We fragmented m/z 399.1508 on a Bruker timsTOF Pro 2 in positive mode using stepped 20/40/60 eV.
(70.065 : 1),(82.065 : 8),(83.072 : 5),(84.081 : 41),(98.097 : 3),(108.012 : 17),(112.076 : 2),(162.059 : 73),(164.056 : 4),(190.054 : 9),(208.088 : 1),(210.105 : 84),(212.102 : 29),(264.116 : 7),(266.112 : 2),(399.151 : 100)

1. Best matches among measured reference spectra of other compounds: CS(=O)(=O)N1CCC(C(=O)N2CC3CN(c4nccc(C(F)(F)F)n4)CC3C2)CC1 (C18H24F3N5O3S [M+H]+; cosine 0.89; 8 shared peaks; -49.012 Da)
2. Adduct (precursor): [M+H]+
3. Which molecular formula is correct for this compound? C19H27ClN2O3S
4. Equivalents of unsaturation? 7
5. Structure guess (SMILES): CC1(c2cccc(Cl)c2)CCN(C(=O)C2CCN(S(C)(=O)=O)CC2)CC1
